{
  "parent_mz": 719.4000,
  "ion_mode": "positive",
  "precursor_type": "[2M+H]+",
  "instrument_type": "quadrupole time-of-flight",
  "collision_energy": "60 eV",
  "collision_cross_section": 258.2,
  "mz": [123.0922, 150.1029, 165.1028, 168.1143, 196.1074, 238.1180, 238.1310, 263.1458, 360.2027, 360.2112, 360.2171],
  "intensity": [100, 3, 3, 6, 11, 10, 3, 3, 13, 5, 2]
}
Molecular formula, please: C18H25N5O3
Product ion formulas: 360.2027 C18H26N5O3+; 238.1180 C11H16N3O3+; 196.1074 C9H14N3O2+; 168.1143 C8H14N3O+; 165.1028 C9H13N2O+; 123.0922 C7H11N2+
Suggested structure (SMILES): Cc1n[nH]c(C)c1C(C)CC(=O)N1CC(OCc2nc(C3CC3)no2)C1
